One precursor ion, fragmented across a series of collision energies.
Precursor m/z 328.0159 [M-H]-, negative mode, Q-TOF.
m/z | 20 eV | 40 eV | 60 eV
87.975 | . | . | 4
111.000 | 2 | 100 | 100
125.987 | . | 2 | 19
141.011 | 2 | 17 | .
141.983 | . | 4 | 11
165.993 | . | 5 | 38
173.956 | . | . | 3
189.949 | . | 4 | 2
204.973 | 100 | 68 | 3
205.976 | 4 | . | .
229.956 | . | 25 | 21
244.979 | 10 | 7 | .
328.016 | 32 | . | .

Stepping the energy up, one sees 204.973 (C7H6ClO3S-) lose its lead to 111.000 (C6H4Cl-).
FRAGMENTS: 204.973 C7H6ClO3S-, 141.011 C7H6ClO-, 111.000 C6H4Cl-
FORMULA: C12H12ClN3O4S
SMILES: COc1ccc(S(=O)(=O)Nc2noc(C3CC3)n2)cc1Cl
